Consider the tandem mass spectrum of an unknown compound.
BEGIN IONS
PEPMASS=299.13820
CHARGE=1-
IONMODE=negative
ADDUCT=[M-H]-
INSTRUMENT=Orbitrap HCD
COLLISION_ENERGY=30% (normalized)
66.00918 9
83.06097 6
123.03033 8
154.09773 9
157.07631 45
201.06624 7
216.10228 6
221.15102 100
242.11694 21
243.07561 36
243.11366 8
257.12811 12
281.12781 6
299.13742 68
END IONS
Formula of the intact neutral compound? C12H21ClN6O. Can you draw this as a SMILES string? CCCCN(NC(C)=O)c1nc(Cl)nc(NC(C)C)n1.
